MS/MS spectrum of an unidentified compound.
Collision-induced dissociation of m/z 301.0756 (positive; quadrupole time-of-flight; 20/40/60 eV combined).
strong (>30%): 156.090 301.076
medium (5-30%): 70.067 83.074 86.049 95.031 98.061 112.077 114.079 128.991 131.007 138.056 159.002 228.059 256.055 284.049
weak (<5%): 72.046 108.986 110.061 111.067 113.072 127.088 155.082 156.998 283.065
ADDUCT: [M+H]+
NEUTRAL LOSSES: H3N (ammonia) to 284.049, CH3NO (formamide (or NH3 + CO)) to 256.055
FORMULA: C13H14ClFN2O3
GROUPS: amide; benzene ring; pyrrolidine; aryl fluoride; aryl chloride
SMILES: C(Oc1ccc(F)cc1Cl)C(=O)N1CCC(C(N)=O)C1
